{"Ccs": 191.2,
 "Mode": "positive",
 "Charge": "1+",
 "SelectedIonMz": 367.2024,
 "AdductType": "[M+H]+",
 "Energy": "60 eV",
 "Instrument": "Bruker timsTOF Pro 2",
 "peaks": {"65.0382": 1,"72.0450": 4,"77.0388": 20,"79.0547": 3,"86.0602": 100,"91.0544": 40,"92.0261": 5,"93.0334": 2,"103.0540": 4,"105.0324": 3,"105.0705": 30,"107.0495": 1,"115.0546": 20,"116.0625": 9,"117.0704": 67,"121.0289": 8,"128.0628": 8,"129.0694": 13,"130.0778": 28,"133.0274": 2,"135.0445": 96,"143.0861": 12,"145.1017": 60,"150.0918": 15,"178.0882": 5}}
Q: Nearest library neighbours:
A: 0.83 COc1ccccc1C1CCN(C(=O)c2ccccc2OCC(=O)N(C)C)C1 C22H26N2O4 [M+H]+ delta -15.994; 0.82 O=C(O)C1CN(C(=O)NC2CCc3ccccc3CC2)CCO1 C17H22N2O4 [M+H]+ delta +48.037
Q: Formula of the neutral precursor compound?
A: C22H26N2O3
Q: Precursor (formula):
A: C22H27N2O3+
Q: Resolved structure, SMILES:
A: CN(C)C(=O)COc1ccccc1C(=O)NCC1CCCc2ccccc21
